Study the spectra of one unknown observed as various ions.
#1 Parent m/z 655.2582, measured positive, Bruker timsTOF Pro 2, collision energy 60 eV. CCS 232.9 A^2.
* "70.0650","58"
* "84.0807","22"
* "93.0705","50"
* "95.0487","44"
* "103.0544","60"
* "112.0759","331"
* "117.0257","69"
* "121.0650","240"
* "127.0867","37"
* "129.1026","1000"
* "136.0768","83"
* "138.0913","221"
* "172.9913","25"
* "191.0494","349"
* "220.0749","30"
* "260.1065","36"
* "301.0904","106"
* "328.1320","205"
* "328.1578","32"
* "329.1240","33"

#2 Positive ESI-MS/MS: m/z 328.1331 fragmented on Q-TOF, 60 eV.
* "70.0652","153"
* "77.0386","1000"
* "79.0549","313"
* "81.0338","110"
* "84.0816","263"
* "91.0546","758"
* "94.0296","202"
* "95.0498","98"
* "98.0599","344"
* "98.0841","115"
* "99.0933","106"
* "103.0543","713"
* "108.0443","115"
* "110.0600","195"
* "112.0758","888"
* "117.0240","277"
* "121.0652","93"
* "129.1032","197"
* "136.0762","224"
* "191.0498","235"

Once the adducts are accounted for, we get 327.1255 from 655.2582 as [2M+H]+, 327.1258 from 328.1331 as [M+H]+.
1. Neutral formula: C14H21N3O4S
2. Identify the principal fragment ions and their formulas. from the [2M+H]+ precursor, 328.1320 C14H22N3O4S+, 138.0913 C8H12NO+, 129.1026 C6H13N2O+, 121.0650 C8H9O+, 112.0759 C6H10NO+
3. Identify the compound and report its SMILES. CN1CC(NS(=O)(=O)N2CCCC2c2ccco2)CCC1=O
4. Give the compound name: 2-(furan-2-yl)-N-(1-methyl-6-oxopiperidin-3-yl)pyrrolidine-1-sulfonamide
